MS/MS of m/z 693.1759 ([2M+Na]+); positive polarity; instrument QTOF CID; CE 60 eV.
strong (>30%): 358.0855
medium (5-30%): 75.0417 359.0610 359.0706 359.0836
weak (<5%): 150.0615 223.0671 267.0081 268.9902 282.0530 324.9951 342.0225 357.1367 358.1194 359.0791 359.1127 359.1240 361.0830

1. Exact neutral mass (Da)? 335.0940
2. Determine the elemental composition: C15H17N3O4S
3. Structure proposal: COC(=O)CCc1nnc(NCc2ccc3c(c2)OCCO3)s1
